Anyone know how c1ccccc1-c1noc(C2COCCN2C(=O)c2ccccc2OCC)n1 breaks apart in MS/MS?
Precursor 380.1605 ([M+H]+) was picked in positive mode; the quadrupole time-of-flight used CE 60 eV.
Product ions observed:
#1 {77.040, 7}
#2 {91.055, 6}
#3 {93.035, 19}
#4 {93.071, 6}
#5 {103.055, 13}
#6 {121.029, 100}
#7 {121.066, 23}
#8 {131.050, 18}
#9 {149.060, 3}
CCS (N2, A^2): 191.2
